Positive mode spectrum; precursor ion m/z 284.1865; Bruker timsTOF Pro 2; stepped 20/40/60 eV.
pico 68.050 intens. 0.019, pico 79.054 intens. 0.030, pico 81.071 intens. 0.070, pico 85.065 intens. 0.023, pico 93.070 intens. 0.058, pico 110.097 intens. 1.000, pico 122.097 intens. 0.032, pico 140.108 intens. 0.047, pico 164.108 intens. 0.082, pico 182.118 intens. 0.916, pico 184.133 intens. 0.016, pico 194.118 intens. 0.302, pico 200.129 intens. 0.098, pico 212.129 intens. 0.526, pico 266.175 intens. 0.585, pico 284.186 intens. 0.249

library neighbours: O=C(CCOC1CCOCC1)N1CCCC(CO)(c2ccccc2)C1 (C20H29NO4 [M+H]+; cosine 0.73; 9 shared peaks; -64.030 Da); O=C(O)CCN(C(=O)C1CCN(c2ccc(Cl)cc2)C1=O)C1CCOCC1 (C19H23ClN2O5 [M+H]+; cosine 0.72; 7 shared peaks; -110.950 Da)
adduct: [M+H]+
formula: C15H25NO4
fragments: 266.175 C15H24NO3+; 212.129 C11H18NO3+; 194.118 C11H16NO2+; 182.118 C10H16NO2+; 110.097 C7H12N+
neutral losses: H2O (water) to 266.175
smiles: O=C(CCOC1CCOCC1)N1CCC(O)(C2CC2)C1
name: 1-(3-cyclopropyl-3-hydroxypyrrolidin-1-yl)-3-(oxan-4-yloxy)propan-1-one
